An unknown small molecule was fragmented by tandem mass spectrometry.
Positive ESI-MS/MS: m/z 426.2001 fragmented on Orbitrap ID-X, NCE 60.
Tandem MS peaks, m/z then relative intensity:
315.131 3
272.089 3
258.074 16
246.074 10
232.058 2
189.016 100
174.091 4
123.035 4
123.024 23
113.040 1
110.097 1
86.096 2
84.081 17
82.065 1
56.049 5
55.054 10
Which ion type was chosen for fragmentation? [M+H]+
What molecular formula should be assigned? C21H26F3N3O3
Compound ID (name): 1-(CYCLOPROPYLMETHYL)-3-{4-[2-(TRIFLUOROMETHOXY)BENZOYL]-1,4-DIAZEPAN-1-YL}PYRROLIDIN-2-ONE
Please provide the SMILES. O=C(c1ccccc1OC(F)(F)F)N1CCCN(C2CCN(CC3CC3)C2=O)CC1
